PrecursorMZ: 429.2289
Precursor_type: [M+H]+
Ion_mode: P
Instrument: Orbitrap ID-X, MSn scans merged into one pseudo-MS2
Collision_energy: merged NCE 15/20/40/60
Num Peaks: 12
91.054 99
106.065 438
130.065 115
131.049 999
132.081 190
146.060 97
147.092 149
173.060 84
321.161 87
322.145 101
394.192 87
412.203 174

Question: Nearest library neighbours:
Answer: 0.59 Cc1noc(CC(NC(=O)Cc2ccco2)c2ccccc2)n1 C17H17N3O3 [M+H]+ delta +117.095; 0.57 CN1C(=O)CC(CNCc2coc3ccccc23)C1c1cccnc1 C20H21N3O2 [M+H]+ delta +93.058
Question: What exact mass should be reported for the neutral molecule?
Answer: 428.2212
Question: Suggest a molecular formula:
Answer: C26H28N4O2
Question: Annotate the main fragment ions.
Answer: 412.203 C26H26N3O2+; 322.145 C23H18N2+; 147.092 C9H11N2+; 132.081 C9H10N+; 131.049 C9H7O+; 130.065 C9H8N+; 106.065 C7H8N+; 91.054 C7H7+
Question: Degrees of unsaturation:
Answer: 15
Question: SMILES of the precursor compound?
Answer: Nc1ccccc1NC(=O)c1ccc(CCCC(=O)Nc2ccc(C3CC3N)cc2)cc1
Question: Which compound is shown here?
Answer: CORIN
